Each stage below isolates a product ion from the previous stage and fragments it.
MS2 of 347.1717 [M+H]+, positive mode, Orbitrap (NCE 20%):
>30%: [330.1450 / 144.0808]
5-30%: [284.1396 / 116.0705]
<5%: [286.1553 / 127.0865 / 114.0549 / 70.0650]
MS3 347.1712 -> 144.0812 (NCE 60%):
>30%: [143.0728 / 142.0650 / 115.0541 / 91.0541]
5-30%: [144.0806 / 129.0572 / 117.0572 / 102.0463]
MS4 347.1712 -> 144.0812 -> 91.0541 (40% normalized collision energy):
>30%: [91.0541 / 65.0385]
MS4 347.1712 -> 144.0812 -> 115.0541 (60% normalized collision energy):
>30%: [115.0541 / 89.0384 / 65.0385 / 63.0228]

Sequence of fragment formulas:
C17H23N4O4+ -(C7H13N3O4)-> C10H10N+ -(C3H3N)-> C7H7+
C17H23N4O4+ -(C7H13N3O4)-> C10H10N+ -(CH3N)-> C9H7+
Q: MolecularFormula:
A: C17H22N4O4
Q: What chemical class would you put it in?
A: Amino acids, peptides, and analogues
Q: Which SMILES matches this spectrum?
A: Cc1cccc2c1ccn2CC(=O)NC(CCCNC(N)=O)C(=O)O
